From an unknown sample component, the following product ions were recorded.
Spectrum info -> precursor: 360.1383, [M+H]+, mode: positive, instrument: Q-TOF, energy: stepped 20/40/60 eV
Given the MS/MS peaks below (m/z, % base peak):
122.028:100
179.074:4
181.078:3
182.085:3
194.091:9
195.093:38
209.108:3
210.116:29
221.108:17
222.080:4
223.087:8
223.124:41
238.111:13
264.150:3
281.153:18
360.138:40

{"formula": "C18H21N3O3S", "groups": "amide, sulfonamide, benzene ring, indole", "smiles": "c12ccccc1n(CC)c1ccc(NC(=O)CN(C)S(C)(=O)=O)cc21"}
